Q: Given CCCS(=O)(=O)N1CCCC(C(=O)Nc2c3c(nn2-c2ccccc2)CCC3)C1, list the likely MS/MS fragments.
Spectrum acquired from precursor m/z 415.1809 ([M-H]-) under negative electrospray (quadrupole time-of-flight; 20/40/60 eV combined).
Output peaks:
104.989/3;
148.044/17 "C5H10NO2S-";
198.104/17 "C12H12N3-";
252.115/3 "C15H14N3O-";
309.173/100 "C18H21N4O-";
415.181/89 "C21H27N4O3S-"
